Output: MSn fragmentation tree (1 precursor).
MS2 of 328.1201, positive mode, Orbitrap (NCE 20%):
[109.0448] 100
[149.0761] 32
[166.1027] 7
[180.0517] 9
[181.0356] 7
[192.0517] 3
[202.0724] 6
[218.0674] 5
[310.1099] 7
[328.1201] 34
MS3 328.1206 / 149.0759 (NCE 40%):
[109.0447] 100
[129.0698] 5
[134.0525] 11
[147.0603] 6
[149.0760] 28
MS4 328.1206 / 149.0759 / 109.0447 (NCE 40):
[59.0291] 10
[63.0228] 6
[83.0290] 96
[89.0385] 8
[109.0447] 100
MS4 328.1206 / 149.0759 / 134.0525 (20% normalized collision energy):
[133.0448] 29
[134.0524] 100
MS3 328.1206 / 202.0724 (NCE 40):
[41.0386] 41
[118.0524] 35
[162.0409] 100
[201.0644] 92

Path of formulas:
C16H15FN5O2+, minus C6H5N5O2 gives C10H10F+, minus C3H4 gives C7H6F+
C16H15FN5O2+, minus C6H5N5O2 gives C10H10F+, minus CH3 gives C9H7F+
C16H15FN5O2+, minus C7H7FO gives C9H8N5O+
Q: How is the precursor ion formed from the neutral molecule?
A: [M+H]+
Q: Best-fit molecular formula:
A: C16H14FN5O2
Q: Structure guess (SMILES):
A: O=C(c1[nH]nc2nc[nH]c(=O)c12)N(Cc1ccccc1F)C1CC1
